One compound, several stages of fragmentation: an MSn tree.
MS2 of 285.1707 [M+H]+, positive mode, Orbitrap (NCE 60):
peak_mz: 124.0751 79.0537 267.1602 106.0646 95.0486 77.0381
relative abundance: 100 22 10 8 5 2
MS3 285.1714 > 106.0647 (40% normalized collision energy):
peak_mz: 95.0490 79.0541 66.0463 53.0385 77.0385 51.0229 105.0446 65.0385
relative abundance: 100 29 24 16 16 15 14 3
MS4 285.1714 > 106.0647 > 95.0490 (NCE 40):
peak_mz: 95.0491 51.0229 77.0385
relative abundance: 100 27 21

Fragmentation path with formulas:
C16H21N4O+ -(C9H13N3O)-> C7H8N+
1. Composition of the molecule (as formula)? C16H20N4O
2. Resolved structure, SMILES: CCc1ccnc(C(=O)Nc2cc(C3CCCC3)[nH]n2)c1
